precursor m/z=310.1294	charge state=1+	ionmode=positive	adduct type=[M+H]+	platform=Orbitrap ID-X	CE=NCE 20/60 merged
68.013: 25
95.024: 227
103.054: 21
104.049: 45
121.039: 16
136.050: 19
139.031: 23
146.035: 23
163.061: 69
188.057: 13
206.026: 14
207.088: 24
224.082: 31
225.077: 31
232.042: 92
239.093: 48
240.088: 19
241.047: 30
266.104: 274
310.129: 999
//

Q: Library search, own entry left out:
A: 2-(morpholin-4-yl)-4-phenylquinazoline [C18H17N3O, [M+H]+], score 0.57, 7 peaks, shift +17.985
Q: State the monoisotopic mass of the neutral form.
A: 309.1226
Q: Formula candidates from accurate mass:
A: C16H15N5O2 (-1.5 ppm), C8H17ClFN9O (-2.4 ppm), C15H19NO6 (+2.9 ppm), C11H18F3N5S (-4.5 ppm); 15 CHNOPSFCl formulas within 5 ppm
Q: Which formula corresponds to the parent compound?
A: C16H15N5O2
Q: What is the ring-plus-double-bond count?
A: 12
Q: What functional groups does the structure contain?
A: benzene ring; morpholine; pyrimidine
Q: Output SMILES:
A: O=c1nc(-c2ccccc2)[nH]c2nc(N3CCOCC3)ncc12
